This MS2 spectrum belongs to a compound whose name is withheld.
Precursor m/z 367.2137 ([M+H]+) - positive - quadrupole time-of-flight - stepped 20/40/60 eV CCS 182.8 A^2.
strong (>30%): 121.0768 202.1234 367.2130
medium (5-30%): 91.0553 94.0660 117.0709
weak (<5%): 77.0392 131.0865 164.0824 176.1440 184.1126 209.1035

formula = C21H26N4O2
name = 2-(4-methyl-3-phenylpiperidin-1-yl)-2-oxo-N-(4,5,6,7-tetrahydro-1H-indazol-5-yl)acetamide
smiles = CC1CCN(C(=O)C(=O)NC2CCc3[nH]ncc3C2)CC1c1ccccc1
